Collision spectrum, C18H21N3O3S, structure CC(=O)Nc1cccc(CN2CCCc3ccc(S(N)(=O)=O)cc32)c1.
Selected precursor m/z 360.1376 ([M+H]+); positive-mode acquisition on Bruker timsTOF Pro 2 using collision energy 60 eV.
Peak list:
77.0400   12, 79.0554   13, 91.0552   3, 106.0660   100
107.0500   5, 130.0658   9, 131.0734   3, 132.0809   4
148.0767   18, 180.0815   3, 209.1080   5, 235.1237   4
Collision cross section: 181.8
